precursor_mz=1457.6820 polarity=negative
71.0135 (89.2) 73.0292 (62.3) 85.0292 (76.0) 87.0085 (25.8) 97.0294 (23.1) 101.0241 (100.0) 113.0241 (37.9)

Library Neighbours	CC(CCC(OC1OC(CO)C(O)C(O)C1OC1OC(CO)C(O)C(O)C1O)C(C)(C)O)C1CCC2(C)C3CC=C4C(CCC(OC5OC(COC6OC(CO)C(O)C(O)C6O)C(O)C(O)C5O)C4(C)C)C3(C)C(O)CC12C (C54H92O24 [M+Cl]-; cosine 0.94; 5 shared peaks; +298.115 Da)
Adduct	[M+HCOO]-
Neutral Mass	1412.6824
Formula	C66H108O32
Precursor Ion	C67H109O34-
Fragments	101.0241 C4H5O3-, 85.0292 C4H5O2-, 71.0135 C3H3O2-
Smiles	CC1OC(OC2C(CO)OC(OCC3OC(OC(=O)C45CCC(C)(C)CC4C4=CCC6C7(C)CCC(OC8OC(CO)C(O)C(OC9OC(CO)C(O)C(O)C9O)C8O)C(C)(C)C7CCC6(C)C4(C)CC5)C(O)C(O)C3O)C(O)C2O)C(O)C(O)C1OC1OC(CO)C(O)C(O)C1O
Instrument	Orbitrap ID-X
Collision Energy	NCE 60%
